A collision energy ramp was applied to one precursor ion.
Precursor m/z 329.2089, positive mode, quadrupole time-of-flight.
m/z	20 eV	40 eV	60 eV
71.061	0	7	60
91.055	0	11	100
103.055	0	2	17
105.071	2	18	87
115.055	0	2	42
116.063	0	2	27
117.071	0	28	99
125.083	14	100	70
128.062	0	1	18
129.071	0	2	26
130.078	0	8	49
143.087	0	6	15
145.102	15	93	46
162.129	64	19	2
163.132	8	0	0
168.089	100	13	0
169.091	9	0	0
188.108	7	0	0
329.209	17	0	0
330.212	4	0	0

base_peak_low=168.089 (C6H10N5O+); base_peak_high=91.055 (C7H7+)
Determine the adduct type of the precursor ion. [M+H]+
Key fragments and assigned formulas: 168.089 C6H10N5O+; 162.129 C11H16N+; 145.102 C11H13+; 143.087 C11H11+; 130.078 C10H10+; 129.071 C10H9+; 128.062 C10H8+; 125.083 C5H9N4+
Which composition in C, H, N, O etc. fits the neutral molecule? C17H24N6O
Top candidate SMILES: CCC1Cc2ccccc2CN1C(=O)NCc1nnc(N(C)C)[nH]1
